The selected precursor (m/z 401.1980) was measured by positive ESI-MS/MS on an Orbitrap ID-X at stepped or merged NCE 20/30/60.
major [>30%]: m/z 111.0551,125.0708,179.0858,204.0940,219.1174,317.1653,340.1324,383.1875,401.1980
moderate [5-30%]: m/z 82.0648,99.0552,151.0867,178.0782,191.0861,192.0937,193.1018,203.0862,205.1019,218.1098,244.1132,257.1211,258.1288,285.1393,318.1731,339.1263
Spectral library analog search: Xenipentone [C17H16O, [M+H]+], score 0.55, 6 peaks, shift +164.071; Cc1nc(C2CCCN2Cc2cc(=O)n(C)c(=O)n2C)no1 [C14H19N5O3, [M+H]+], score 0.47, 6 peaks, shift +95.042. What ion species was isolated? [M+H]+. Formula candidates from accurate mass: C9H25F5N10S (+0.7 ppm), C13H29FN6O5S (+0.8 ppm), C24H24N4O2 (+2.0 ppm), C14H31ClFN6O2P (-2.9 ppm); 48 CHNOPSFCl formulas within 5 ppm. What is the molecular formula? C24H24N4O2. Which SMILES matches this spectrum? Cc1[nH]nc2c1C(c1cc(CO)cc(-c3ccccc3)c1)(C(C)C)C(C#N)=C(N)O2. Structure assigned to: SHIN1.
